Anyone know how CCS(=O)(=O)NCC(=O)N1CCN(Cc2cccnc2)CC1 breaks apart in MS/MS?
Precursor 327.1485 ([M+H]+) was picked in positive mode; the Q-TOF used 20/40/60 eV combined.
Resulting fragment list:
Mass | RelativeIntensity | Annotation
327.149 | 62 | C14H23N4O3S+
234.092 | 6 | C8H16N3O3S+
178.135 | 2 | C10H16N3+
94.066 | 100 | C6H8N+
93.058 | 12 | C6H7N+
92.050 | 25 | C6H6N+
Collision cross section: 167.9
